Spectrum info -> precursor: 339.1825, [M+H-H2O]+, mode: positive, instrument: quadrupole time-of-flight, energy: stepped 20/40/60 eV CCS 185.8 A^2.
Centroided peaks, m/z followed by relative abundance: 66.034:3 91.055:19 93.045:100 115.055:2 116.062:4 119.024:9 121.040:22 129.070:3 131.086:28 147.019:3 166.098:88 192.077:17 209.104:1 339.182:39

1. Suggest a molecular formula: C19H24N4O3
2. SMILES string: CN1CCCC(CNC(=O)c2cccc3c2OCO3)C1c1ccnn1C
3. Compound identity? N-{[(2R,3S)-1-methyl-2-(1-methyl-1H-pyrazol-5-yl)piperidin-3-yl]methyl}-1,3-dioxaindane-4-carboxamide
